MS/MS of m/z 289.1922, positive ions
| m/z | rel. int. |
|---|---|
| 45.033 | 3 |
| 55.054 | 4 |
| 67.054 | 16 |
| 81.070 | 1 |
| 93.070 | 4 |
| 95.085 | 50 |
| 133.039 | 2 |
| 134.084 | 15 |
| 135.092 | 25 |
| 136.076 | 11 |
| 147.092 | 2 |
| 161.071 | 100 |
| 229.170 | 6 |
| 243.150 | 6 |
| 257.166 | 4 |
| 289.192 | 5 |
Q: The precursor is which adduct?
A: [M+H]+
Q: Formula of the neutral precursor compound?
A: C17H24N2O2
Q: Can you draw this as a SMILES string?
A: COCC1(C(=O)Nc2cnc3c(c2)CCC3)CCCCC1
Q: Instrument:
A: Orbitrap ID-X
Q: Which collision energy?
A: NCE 60%
